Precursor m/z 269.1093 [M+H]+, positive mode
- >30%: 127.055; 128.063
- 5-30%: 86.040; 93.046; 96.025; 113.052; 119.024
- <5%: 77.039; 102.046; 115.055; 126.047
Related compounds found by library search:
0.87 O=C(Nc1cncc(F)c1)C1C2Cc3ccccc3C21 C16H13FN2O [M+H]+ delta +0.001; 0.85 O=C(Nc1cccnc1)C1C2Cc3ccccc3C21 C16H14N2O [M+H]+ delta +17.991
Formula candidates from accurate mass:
C8H20N4O2S2 (-2.8 ppm), C16H13FN2O (+3.1 ppm), C8H12N8O3 (-4.5 ppm), C8H17FN4O3S (+5.5 ppm); 24 CHNOPSFCl formulas within 10 ppm
What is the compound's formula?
C16H13FN2O
Assign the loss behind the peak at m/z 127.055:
C6H7FN2O
What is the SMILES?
O=C(Nc1ccc(F)nc1)C1C2Cc3ccccc3C21
Which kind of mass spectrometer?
Bruker timsTOF Pro 2
CE:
60 eV
